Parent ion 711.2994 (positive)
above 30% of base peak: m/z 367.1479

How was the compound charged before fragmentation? [2M+Na]+
Write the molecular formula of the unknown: C19H24N2O2S
Count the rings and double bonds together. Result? 9
Which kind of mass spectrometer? Bruker timsTOF Pro 2
Which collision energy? 20 eV
Collision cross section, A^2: 260.2
